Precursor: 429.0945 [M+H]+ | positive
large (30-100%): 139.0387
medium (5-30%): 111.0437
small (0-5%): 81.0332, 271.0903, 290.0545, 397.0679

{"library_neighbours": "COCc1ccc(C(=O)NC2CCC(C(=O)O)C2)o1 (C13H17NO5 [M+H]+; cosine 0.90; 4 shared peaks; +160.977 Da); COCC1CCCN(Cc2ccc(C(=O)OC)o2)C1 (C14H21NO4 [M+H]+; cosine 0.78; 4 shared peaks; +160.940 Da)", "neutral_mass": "428.0864", "formula": "C21H20N2O4S2", "groups": "ester, methoxy, thioether, benzene ring, furan, pyrimidine", "smiles": "COC(=O)c1ccc(CSc2nc3c(c(=O)n2-c2cc(C)cc(C)c2)SCC3)o1", "instrument": "Orbitrap ID-X", "collision_energy": "NCE 30"}
